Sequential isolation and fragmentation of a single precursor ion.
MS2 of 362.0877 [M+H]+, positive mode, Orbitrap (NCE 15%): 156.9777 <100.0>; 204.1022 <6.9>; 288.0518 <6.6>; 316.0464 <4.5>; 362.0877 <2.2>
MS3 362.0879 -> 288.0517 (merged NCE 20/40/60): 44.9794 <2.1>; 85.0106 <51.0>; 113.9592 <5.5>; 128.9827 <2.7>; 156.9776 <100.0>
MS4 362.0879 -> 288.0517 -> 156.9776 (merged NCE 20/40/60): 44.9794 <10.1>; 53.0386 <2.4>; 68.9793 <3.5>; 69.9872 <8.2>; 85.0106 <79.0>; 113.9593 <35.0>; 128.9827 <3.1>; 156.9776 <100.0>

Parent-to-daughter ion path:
C18H20NO3S2+ -(C3H6O2)-> C15H14NOS2+ -(C9H9N)-> C6H5OS2+
FORMULA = C18H19NO3S2
SMILES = CCOC(=O)C1Cc2ccccc2CN1C(=O)c1ccc(SC)s1
